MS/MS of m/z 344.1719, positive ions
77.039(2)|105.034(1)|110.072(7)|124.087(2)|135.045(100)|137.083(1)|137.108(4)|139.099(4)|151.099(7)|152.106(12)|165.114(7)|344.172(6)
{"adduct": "[M+H]+", "formula": "C17H21N5O3", "precursor_ion": "C17H22N5O3+", "smiles": "CCc1nnc2n1CCN(CC(=O)NCc1ccc3c(c1)OCO3)C2", "instrument": "Bruker timsTOF Pro 2", "collision_energy": "40 eV", "ccs": "173.4"}
